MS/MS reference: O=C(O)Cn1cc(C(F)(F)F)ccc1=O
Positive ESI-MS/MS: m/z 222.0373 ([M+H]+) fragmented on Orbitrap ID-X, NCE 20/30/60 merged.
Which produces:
148.037[100];
194.042[65];
204.026[60];
164.032[25];
222.037[23];
128.030[17];
176.032[15];
101.019[8];
79.041[5];
146.021[4];
96.044[3];
124.039[3];
98.040[3];
121.025[2];
104.013[2]
